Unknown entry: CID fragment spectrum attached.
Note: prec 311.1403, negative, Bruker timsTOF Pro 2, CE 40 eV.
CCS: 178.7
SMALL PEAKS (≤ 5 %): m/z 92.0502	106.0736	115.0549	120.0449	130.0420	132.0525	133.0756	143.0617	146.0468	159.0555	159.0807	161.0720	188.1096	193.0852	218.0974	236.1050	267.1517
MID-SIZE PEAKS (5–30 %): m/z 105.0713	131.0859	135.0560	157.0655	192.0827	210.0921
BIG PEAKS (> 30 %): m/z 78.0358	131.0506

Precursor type [M-H]-; M(neutral) = 311.1403 + 1.0073 = 312.1476 Da.
Of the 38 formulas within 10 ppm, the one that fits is C18H20N2O3 (+0.6 ppm, RDBE 10).
How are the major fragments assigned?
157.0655 C11H9O-, loss of C7H10N2O2
135.0560 C7H7N2O-, loss of C11H12O2
131.0859 C10H11-, loss of C8H8N2O3
105.0713 C8H9-, loss of C10H10N2O3
78.0358 C5H4N-, loss of C13H15NO3
Product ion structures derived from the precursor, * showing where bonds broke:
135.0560 *c1cc(C(=O)N(*)C)ccn1
131.0859 *C(C)Cc1ccccc1C
105.0713 *Cc1ccccc1C
78.0358 *c1ccnc(*)c1
Answer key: 4-{methyl[1-(2-methylphenyl)propan-2-yl]carbamoyl}pyridine-2-carboxylic acid (C18H20N2O3); SMILES Cc1ccccc1CC(C)N(C)C(=O)c1ccnc(C(=O)O)c1
